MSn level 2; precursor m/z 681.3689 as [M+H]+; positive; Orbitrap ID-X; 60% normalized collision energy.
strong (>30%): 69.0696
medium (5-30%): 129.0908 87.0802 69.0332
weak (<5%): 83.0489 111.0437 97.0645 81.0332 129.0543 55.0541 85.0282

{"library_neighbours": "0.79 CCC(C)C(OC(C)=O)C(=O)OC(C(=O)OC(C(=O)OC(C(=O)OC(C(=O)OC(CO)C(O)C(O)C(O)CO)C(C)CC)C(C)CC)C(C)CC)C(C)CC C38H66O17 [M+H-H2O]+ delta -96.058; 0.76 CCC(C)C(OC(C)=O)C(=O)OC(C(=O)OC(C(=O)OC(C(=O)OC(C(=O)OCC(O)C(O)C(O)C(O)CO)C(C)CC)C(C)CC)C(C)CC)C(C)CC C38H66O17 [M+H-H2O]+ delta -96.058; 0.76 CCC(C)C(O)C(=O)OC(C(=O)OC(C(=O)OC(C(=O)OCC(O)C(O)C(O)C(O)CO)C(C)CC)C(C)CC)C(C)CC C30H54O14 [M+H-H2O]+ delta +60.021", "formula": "C32H56O15", "precursor_ion": "C32H57O15+", "class": "Depsipeptides", "smiles": "CCC(C)C(OC(C)=O)C(=O)OC(C(=O)OC(C(=O)OC(C(=O)OCC(O)C(O)C(O)C(O)CO)C(C)CC)C(C)CC)C(C)CC"}
